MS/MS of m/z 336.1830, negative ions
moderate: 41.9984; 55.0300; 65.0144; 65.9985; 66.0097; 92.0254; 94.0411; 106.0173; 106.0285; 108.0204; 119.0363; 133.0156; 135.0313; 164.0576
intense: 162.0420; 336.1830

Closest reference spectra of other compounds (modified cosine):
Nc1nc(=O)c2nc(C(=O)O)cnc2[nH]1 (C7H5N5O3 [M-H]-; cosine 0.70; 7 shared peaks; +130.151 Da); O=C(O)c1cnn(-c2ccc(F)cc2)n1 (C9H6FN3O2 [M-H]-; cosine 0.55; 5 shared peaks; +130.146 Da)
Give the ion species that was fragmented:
[M-H]-
If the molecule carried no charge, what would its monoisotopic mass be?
337.1903
Empirical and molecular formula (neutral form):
C19H23N5O
What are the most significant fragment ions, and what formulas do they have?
164.0576 C6H6N5O-; 162.0420 C6H4N5O-; 135.0313 C5H3N4O-; 133.0156 C5HN4O-; 41.9984 CNO-
Are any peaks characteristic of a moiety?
41.9984 = cyanate
Molecular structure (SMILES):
Cc1ccc(C2(CNc3nc4[nH]ncc4c(=O)[nH]3)CCCC2)c(C)c1
Instrument:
Orbitrap ID-X, MSn scans merged into one pseudo-MS2
Collision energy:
merged NCE 20/40/45/60
